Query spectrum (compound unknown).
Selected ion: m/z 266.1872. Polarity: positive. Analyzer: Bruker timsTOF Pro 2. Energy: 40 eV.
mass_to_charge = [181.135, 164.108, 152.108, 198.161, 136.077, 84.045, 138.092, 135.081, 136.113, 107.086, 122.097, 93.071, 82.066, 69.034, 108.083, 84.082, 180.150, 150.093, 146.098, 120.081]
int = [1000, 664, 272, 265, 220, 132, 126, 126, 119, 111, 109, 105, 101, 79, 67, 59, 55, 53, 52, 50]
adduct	[M+H]+
formula	C14H23N3O2
smiles	O=C1CCC(NC(=O)C2CC2)C(C2CCNCC2)N1
